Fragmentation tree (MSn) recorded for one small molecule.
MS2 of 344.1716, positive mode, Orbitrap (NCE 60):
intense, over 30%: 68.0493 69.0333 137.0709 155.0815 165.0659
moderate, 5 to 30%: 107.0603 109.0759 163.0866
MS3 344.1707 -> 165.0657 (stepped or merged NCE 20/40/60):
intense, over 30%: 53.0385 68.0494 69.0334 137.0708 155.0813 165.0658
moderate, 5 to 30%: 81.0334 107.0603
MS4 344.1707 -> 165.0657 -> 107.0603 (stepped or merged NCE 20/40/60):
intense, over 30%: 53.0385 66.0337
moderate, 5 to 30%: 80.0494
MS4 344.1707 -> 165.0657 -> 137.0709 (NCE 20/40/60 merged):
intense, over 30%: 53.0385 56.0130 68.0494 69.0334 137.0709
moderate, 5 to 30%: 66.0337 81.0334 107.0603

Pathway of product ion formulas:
C17H22N5O3+ -(C9H13N3O)-> C8H9N2O2+ -(C2H2O2)-> C6H7N2+
C17H22N5O3+ -(C9H13N3O)-> C8H9N2O2+ -(CO)-> C7H9N2O+
Precursor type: [M+H]+
Elemental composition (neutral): C17H21N5O3
Translate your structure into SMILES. Cc1ncn(CC(=O)NCCn2nc(C3CC3)ccc2=O)c(=O)c1C
